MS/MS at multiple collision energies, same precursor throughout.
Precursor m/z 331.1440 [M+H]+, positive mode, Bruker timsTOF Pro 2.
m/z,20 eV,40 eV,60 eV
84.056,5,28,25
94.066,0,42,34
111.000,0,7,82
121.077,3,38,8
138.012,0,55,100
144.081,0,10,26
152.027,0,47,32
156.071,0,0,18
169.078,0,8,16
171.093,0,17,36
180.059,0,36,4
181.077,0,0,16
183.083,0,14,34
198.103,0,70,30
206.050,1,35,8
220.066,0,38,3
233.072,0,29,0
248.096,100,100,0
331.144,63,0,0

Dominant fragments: 248.096 C13H15ClN3+, 233.072 C12H12ClN3+, 220.066 C11H11ClN3+, 206.050 C10H9ClN3+, 198.103 C12H12N3+, 181.077 C12H9N2+, 121.077 C7H9N2+, 111.000 C6H4Cl+. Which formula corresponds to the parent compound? C16H19ClN6. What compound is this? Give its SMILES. CC(C)c1c(NCc2ncnn2C)cnn1-c1ccccc1Cl.
